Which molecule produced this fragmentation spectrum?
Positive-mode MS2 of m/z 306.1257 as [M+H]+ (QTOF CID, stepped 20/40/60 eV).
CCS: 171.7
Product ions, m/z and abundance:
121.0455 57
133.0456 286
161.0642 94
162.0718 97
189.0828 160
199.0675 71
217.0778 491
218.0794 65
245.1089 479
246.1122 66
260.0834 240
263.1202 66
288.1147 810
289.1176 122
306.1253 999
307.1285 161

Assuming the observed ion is [M+H]+, M is 306.1257 - 1.0073 = 305.1184 Da.
formula_candidates=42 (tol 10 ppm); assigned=C15H16FN3O3; error=+2.8 ppm; rdbe=9
How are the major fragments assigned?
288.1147 C15H15FN3O2+, loss of water (H2O)
260.0834 C13H11FN3O2+, loss of C2H6O
245.1089 C14H14FN2O+, loss of CH3NO2
217.0778 C12H10FN2O+, loss of C3H7NO2
199.0675 C12H8FN2+, loss of C3H9NO3
189.0828 C11H10FN2+, loss of C4H7NO3
162.0718 C10H9FN+, loss of C5H8N2O3
161.0642 C10H8FN+, loss of C5H9N2O3
133.0456 C9H6F+, loss of C6H11N3O3
Parts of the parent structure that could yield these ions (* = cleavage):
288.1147 *CCCN1CC2=C(C1=O)C(c1cccc(F)c1)NC(=O)N2
260.0834 *CN1CC2=C(C1=O)C(c1cccc(F)c1)NC(=O)N2
Structure: O=C1NC2=C(C(=O)N(CCCO)C2)C(c2cccc(F)c2)N1 (C15H16FN3O3).
Stereo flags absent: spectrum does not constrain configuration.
